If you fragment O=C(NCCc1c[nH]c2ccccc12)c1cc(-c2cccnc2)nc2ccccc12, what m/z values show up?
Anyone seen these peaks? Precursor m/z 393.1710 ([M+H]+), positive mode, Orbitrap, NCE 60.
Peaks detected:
117.0698   10
130.0650   2
143.0729   5
144.0807   100
205.0760   88
206.0838   10
207.0917   3
233.0710   6
250.0975   9
262.0974   3
